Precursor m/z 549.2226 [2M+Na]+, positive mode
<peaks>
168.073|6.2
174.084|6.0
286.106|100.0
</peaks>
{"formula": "C14H17NO4", "instrument": "Bruker timsTOF Pro 2", "collision_energy": "stepped 20/40/60 eV", "ccs": "213.5"}
